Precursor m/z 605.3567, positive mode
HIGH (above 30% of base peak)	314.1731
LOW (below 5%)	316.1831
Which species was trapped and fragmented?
[2M+Na]+
Based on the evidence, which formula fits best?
C17H25NO3
Which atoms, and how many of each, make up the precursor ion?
C34H50N2NaO6+
Compute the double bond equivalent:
6
Which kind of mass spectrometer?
Bruker timsTOF Pro 2
Collision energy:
40 eV
CCS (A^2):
253.2
